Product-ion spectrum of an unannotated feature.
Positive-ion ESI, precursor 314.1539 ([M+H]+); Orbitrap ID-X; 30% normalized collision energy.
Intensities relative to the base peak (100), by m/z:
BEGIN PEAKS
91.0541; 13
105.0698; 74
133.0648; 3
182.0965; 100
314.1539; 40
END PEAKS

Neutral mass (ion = [M+H]+): 314.1539 - 1.0073 = 313.1466 Da.
Mass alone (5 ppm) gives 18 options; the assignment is C22H19NO, error -0.1 ppm, RDBE 14.
Peak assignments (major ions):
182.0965 C13H12N+, loss of C9H8O
105.0698 C8H9+, loss of C14H11NO
91.0541 C7H7+, loss of C15H13NO; benzyl/tropylium
Portions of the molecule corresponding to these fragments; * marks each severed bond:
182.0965 *Nc1ccc2c(c1)Cc1ccccc1-2
105.0698 *CCc1ccccc1
91.0541 *Cc1ccccc1
These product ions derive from c1ccc2c(c1)-c1ccc(NC(=O)CCc3ccccc3)cc1C2, molecular formula C22H19NO.
